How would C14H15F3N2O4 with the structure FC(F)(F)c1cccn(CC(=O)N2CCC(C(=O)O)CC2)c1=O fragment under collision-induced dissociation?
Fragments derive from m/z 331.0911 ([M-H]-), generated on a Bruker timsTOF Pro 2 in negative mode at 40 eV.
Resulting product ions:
128.071 -- 100 <C6H10NO2->, 162.017 -- 47 <C6H3F3NO->, 156.027 -- 21 <C7H4F2NO->, 136.020 -- 13 <C7H3FNO->, 176.034 -- 11 <C7H5F3NO->, 108.025 -- 10, 247.090 -- 6, 331.091 -- 5 <C14H14F3N2O4->, 183.012 -- 5, 227.081 -- 4 <C11H10F3N2->, 267.095 -- 3 <C13H13F2N2O2->, 170.061 -- 3
CCS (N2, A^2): 180.1
